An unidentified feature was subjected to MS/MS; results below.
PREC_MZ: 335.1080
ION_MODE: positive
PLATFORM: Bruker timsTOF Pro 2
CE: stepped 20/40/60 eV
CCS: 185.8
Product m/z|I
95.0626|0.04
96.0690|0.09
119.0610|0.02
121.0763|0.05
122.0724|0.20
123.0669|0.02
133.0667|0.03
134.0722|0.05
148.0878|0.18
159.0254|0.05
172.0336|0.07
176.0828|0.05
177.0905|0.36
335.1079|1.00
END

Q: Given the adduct [M+H]+, what is the neutral mass? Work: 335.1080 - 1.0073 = 334.1007 Da.
Accurate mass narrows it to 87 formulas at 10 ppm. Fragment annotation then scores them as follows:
C11H13F3N6O3 +1.8 ppm, 100%
C17H14N6S +2.0 ppm, 100%
C16H16ClFN4O +3.2 ppm, 100%
C16H19ClN4S -3.5 ppm, 100%
Tied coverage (C16H16ClFN4O / C17H14N6S). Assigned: C16H16ClFN4O | +3.2 ppm | RDBE 10
Consistent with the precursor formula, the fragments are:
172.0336 C8H8ClFN+, loss of C8H9N3O
96.0690 C5H8N2+, loss of C11H9ClFN2O
Substructures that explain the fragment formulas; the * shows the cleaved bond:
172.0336 *CNc1cc(C)c(F)cc1Cl
96.0690 *c1cnn(C)c1C
Hit: 2-chloro-N-{[3-(1,5-dimethyl-1H-pyrazol-4-yl)-1,2-oxazol-5-yl]methyl}-4-fluoro-5-methylaniline, C16H16ClFN4O, Cc1cc(NCc2cc(-c3cnn(C)c3C)no2)c(Cl)cc1F
